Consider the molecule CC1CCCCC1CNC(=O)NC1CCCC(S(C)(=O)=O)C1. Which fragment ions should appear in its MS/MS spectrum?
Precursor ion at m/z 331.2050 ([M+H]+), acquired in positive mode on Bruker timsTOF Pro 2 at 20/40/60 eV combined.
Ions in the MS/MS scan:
'331.2053': 100, '178.0905': 58, '81.0698': 37, '251.2124': 20, '128.1438': 20, '98.0965': 15, '171.1499': 14, '79.0544': 9, '81.0005': 9, '111.1170': 7, '69.0699': 7, '180.0873': 4
CCS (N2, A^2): 181.4
